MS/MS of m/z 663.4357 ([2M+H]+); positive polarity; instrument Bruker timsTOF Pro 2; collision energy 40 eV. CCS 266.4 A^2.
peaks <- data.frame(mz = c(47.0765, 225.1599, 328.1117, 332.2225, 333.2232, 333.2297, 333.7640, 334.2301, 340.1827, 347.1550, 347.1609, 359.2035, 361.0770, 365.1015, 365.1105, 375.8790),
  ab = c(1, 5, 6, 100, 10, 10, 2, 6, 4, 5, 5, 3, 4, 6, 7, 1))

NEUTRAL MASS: 331.2147
FORMULA: C20H29NO3
